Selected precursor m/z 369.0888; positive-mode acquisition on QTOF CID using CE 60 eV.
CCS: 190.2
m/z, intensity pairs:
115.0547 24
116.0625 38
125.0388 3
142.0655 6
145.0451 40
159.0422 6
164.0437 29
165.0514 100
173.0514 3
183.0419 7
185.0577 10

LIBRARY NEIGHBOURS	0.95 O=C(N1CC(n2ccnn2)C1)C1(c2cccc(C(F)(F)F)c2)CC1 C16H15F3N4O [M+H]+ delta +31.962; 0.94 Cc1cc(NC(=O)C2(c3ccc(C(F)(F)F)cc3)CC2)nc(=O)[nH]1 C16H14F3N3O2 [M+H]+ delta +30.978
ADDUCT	[M+H]+
NEUTRAL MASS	368.0806
FORMULA	C17H15F3N2O2S
SMILES	Cc1sc(C(N)=O)cc1NC(=O)C1(c2cccc(C(F)(F)F)c2)CC1
